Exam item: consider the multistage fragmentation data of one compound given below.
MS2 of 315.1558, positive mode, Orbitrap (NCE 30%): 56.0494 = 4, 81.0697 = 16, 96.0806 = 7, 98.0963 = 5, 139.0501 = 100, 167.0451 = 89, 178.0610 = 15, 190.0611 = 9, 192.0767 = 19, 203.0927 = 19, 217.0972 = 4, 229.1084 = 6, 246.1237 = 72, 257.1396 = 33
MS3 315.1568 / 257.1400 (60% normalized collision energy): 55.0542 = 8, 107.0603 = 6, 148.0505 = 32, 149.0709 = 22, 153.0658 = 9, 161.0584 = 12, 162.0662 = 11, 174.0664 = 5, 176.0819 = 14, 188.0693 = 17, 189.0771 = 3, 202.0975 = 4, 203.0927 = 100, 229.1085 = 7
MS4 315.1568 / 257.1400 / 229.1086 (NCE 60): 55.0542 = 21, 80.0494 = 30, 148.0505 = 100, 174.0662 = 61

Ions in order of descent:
C15H19N6O2+, minus CH2N2O gives C14H17N4O+, minus C2H4 gives C12H13N4O+
Q: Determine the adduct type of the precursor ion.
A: [M+H]+
Q: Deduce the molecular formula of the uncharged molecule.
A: C15H18N6O2
Q: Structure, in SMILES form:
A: C1CCC(Cn2ccnn2)CN1C(=O)c1ccc(C(N)=O)cn1
